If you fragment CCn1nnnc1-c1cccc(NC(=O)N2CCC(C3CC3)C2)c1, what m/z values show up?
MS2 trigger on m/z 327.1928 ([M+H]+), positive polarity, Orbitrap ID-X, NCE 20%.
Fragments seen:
Short: 83.085 256.145
Medium: 95.085 188.082 216.088 284.176 327.193
Tall: 112.112
